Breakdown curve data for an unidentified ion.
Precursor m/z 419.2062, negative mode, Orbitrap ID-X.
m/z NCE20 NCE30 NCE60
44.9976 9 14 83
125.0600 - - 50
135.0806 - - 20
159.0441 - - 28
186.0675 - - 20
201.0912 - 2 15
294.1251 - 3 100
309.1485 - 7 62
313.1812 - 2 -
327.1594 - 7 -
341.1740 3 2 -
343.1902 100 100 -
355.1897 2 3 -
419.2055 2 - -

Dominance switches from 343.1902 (C21H27O4-) to 294.1251 (C19H18O3-) across the collision energy range.
Precursor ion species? [M+HCOO]-
Formula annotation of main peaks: 343.1902 C21H27O4-, 309.1485 C20H21O3-, 294.1251 C19H18O3-, 201.0912 C13H13O2-, 186.0675 C12H10O2-, 159.0441 C10H7O2-, 135.0806 C9H11O-, 125.0600 C7H9O2-
Proposed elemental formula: C22H30O5
Propose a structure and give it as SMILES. CC1CC2C(C(O)CC3(C)C2CCC3(O)C(=O)CO)C2(C)C=CC(=O)C=C12
Identify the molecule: methylprednisolone
